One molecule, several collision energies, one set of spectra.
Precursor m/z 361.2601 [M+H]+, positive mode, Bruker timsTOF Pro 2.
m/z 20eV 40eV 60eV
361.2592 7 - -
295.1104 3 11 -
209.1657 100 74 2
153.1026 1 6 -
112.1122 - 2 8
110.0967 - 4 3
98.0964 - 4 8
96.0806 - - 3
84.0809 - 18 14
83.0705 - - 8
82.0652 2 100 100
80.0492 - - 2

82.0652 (C5H8N+) becomes the base peak at high energy, while 209.1657 (C12H21N2O+) holds that role at low energy.
{"formula": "C20H32N4O2", "smiles": "CC1CCCN(C(=O)CN2CCC(Oc3ccnc(CN(C)C)c3)C2)C1"}
